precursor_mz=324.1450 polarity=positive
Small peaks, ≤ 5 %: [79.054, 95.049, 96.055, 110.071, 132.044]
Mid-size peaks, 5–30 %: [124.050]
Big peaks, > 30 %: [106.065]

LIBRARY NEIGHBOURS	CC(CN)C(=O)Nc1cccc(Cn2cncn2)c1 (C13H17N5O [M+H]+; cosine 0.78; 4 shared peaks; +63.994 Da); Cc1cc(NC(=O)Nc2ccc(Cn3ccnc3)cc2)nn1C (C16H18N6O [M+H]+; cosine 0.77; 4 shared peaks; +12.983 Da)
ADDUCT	[M+H]+
NEUTRAL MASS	323.1382
CANDIDATE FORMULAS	C9H21N7O4S (+0.5 ppm), C17H17N5O2 (-1.6 ppm), C12H17F4N5O (+2.5 ppm), C10H22F4N3O2P (-2.6 ppm), C11H22ClF4N3O (-3.2 ppm); 17 CHNOPSFCl formulas within 5 ppm
FORMULA	C17H17N5O2
FRAGMENTS	124.050 C5H6N3O+; 106.065 C7H8N+; 79.054 C6H7+
GROUPS	urea, benzene ring, pyridine, pyrazole
SMILES	Cc1cn[nH]c1NC(=O)Nc1ccc(Cn2ccccc2=O)cc1
INSTRUMENT	Orbitrap ID-X
COLLISION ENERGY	60% (normalized)
